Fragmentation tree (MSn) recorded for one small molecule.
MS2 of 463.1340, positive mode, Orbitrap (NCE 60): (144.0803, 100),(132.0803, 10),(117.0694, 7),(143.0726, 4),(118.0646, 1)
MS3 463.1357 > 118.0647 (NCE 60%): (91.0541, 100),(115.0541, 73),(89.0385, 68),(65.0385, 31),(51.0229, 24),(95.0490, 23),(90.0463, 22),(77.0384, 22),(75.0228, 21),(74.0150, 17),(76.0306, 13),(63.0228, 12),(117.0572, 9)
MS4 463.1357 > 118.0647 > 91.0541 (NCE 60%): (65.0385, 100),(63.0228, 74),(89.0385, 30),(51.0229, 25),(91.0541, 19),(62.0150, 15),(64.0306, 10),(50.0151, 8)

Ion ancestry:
C22H27N2O5S2+ -(C14H19NO5S2)-> C8H8N+ -(CHN)-> C7H7+
1. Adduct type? [M+H]+
2. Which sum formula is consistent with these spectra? C22H26N2O5S2
3. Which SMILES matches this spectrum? COc1ccc(S(=O)(=O)C2CS(=O)(=O)CC2NCCc2c[nH]c3ccccc23)cc1C
